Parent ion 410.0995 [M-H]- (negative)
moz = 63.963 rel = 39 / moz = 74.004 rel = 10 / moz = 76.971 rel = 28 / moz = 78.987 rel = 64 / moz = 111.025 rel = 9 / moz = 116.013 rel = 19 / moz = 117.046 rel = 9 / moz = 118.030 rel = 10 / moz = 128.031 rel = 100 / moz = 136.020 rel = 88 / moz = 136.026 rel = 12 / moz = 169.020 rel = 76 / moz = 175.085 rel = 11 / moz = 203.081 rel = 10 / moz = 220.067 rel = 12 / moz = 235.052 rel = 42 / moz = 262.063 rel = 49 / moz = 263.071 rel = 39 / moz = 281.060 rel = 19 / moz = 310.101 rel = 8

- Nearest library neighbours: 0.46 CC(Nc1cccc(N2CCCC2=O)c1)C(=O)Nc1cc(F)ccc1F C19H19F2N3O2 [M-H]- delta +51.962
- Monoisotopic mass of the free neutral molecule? 411.1064
- Elemental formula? C18H19F2N3O4S
- Main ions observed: 136.020 C7H3FNO-; 128.031 C6H4F2N-; 78.987 CH3O2S-
- Assigned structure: CCN(CC(=O)Nc1c(F)cccc1F)C(=O)c1cccc(NS(C)(=O)=O)c1
- Which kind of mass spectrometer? Bruker timsTOF Pro 2
- CE: 60 eV
- Collision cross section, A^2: 189.4
